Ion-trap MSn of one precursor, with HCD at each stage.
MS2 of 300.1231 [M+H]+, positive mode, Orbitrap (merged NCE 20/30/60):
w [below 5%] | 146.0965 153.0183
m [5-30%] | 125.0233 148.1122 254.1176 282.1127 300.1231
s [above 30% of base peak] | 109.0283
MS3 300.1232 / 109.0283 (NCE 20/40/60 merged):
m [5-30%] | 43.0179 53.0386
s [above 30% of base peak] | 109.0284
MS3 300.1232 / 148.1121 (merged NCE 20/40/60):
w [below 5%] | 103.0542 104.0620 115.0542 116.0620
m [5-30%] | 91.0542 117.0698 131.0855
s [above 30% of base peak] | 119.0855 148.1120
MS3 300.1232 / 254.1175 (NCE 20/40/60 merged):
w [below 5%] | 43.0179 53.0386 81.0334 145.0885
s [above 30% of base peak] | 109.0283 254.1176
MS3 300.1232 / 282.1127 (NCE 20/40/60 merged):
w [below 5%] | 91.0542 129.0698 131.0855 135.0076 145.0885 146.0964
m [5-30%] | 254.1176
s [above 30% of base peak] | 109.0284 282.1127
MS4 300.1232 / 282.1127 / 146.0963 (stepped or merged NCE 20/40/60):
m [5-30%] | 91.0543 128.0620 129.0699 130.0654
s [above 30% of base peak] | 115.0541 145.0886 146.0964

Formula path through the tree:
C17H18NO4+, minus C11H13NO2 gives C6H5O2+
C17H18NO4+, minus C7H4O4 gives C10H14N+
C17H18NO4+, minus CH2O2 gives C16H16NO2+
C17H18NO4+, minus H2O gives C17H16NO3+, minus C7H4O3 gives C10H12N+
Q: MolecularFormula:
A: C17H17NO4
Q: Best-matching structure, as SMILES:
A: O=C(O)Cc1occc1C(=O)N1CCc2ccccc2CC1
